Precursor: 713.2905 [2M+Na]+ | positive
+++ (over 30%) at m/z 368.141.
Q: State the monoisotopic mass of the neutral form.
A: 345.1511
Q: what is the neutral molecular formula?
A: C18H23N3O2S
Q: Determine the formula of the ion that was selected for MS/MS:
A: C36H46N6NaO4S2+
Q: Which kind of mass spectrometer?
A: Bruker timsTOF Pro 2
Q: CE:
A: 20 eV
Q: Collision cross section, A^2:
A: 260.3
